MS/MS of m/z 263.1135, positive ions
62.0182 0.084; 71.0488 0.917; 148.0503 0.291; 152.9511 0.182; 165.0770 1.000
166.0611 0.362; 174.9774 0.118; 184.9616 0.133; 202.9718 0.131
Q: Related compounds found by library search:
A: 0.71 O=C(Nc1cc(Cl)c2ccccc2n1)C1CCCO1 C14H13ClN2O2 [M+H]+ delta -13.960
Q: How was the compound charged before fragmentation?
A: [M+H]+
Q: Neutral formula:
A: C12H14N4O3
Q: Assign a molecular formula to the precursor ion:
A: C12H15N4O3+
Q: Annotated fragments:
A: 166.0611 C7H8N3O2+; 165.0770 C7H9N4O+; 148.0503 C7H6N3O+; 71.0488 C4H7O+
Q: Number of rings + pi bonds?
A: 8
Q: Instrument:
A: Orbitrap ID-X
Q: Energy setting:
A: 30% (normalized)
